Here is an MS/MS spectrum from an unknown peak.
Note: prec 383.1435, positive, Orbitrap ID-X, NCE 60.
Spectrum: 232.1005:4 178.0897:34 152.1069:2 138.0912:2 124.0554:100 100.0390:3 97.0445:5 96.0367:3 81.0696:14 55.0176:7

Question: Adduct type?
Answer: [M+H]+
Question: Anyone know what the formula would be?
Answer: C18H23FN2O4S
Question: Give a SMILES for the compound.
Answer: CS(=O)(=O)CC1CCCN(C(=O)C2CC(=O)N(c3cccc(F)c3)C2)C1
